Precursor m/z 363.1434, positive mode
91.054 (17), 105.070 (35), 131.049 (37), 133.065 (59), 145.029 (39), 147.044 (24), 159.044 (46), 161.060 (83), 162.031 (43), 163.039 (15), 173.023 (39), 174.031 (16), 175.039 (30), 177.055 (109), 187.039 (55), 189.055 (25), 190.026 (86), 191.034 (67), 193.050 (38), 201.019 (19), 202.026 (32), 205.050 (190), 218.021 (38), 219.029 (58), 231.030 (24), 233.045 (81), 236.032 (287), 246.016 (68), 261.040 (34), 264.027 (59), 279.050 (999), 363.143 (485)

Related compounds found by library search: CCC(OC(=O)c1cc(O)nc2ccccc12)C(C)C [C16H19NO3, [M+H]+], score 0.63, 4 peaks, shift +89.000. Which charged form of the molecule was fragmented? [M+H]+. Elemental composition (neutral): C19H22O7. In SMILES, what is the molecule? CCCCCCOC(=O)c1cc(=O)c(O)c2c(O)c(O)c(OC)cc2c1. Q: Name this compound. CU-CPT22. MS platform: Orbitrap ID-X. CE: merged NCE 20/45/60.
